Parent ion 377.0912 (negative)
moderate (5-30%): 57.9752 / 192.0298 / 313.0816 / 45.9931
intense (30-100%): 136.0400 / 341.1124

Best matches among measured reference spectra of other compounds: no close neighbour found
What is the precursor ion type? [M+Cl]-
Formula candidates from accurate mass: C18H18N2O5 (+0.7 ppm), C10H19F5N2O5 (+1.1 ppm), C15H22ClF3O3 (+2.5 ppm), C16H23O6P (-4.2 ppm); 35 CHNOPSFCl formulas within 5 ppm
So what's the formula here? C18H18N2O5
Exercise: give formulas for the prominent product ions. 313.0816 C16H13N2O5-; 192.0298 C9H6NO4-; 136.0400 C7H6NO2-
What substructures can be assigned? ester; amide; nitro; benzene ring
What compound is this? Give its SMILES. N(C(=O)c1ccccc1)C(Cc1ccc([N+](=O)[O-])cc1)C(=O)OCC
Instrument: Orbitrap ID-X
Collision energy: stepped or merged NCE 15/20/60
